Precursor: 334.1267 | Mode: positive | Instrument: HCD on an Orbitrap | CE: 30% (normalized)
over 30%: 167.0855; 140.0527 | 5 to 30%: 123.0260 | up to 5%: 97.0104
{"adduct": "[M+H-H2O]+", "formula": "C21H21NO2S", "smiles": "Cc1ccsc1C(O)CNC(=O)C(c1ccccc1)c1ccccc1"}
